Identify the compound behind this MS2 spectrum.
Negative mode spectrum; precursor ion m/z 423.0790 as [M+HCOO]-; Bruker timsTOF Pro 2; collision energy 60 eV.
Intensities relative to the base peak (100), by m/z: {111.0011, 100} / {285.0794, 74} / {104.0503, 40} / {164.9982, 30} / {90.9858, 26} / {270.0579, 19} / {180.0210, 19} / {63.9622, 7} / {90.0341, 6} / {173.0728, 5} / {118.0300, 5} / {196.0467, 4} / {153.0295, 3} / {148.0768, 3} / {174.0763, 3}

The [M+HCOO]- assignment implies a neutral mass of 423.0790 - 44.9982 = 378.0808 Da.
Of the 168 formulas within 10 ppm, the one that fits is C18H19ClN2O3S (+0.8 ppm, RDBE 10).
Diagnostic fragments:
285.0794 C16H14ClN2O-, loss of C3H6O4S
180.0210 C9H7ClNO-, loss of C10H13NO4S
173.0728 C10H9N2O-, loss of C9H11ClO4S
118.0300 C7H4NO-, loss of C12H16ClNO4S
111.0011 C6H4Cl-, loss of C13H16N2O5S
104.0503 C7H6N-, loss of C12H14ClNO5S
90.9858 C2H3O2S-, loss of C17H17ClN2O3
90.0341 C6H4N-, loss of C13H16ClNO5S
63.9622 O2S-, loss of C19H20ClN2O3
Final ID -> C1CCN(c2cccc(C(=O)NC(C)c3ccc(Cl)cc3)c2)S1(=O)=O | C18H19ClN2O3S
